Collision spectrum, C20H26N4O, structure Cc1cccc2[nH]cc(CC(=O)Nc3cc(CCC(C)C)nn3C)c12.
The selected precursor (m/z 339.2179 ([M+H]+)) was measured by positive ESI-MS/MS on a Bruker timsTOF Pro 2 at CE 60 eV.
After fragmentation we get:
194.1300:52[C10H16N3O+] 168.1507:21[C9H18N3+] 150.0671:15[C7H8N3O+] 144.0820:100[C10H10N+] 143.0736:15[C10H9N+] 142.0661:4[C10H8N+] 137.0593:39[C6H7N3O+] 136.0518:29[C6H6N3O+] 124.0881:3[C6H10N3+] 124.0515:70[C5H6N3O+] 122.0357:22[C5H4N3O+] 115.0553:9[C9H7+] 111.0798:12 98.0719:17[C4H8N3+] 96.0567:12[C4H6N3+] 91.0549:5
